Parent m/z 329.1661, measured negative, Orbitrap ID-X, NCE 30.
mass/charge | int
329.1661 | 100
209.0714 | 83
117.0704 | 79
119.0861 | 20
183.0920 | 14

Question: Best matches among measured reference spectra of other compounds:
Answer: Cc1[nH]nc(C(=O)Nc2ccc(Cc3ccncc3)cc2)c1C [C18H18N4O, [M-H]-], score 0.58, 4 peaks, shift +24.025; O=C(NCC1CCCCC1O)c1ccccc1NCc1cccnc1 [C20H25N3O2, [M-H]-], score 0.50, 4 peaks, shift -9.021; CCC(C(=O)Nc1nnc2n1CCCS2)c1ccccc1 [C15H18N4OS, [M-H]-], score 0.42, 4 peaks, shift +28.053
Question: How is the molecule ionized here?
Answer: [M-H]-
Question: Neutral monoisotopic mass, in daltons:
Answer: 330.1732
Question: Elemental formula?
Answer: C22H22N2O
Question: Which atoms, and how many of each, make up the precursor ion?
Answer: C22H21N2O-
Question: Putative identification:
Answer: 2-phenyl-N-[4-(4-pyridinylmethyl)phenyl]butanamide
Question: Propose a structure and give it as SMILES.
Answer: c1(Cc2ccncc2)ccc(NC(=O)C(CC)c2ccccc2)cc1
